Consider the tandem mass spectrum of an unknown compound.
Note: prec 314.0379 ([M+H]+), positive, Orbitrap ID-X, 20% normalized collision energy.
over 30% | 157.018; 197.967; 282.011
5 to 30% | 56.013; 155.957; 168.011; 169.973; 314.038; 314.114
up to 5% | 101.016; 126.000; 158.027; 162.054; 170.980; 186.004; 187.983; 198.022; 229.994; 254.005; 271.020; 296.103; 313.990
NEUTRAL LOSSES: CH4O (methanol) to 282.011
FORMULA: C10H11N5O3S2
GROUPS: ester, amide, methoxy, thioether, thiophene
SMILES: c1(NC(=O)CSc2nnnn2C)ccsc1C(=O)OC
